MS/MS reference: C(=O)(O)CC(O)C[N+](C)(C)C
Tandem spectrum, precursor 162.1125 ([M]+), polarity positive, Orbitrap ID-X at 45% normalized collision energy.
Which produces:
(43.0178,866); (57.0334,307); (59.0728,104); (60.0807,1000); (85.0283,952); (102.0913,535); (103.0388,738); (162.1126,120)
